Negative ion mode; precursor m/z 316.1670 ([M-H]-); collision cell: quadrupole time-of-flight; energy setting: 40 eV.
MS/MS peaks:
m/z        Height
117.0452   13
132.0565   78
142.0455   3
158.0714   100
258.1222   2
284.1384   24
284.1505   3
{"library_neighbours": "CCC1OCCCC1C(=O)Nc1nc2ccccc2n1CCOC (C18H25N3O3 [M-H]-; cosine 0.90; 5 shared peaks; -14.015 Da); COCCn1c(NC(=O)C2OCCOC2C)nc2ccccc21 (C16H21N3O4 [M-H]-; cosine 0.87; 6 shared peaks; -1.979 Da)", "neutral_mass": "317.1739", "formula": "C17H23N3O3", "fragments": "284.1505 C17H20N2O2-, 284.1384 C16H18N3O2-, 158.0714 C9H8N3-, 132.0565 C7H6N3-, 117.0452 C7H5N2-", "name": "4-hydroxy-N-[1-(2-methoxyethyl)-1H-1,3-benzodiazol-2-yl]cyclohexane-1-carboxamide", "smiles": "COCCn1c(NC(=O)C2CCC(O)CC2)nc2ccccc21"}
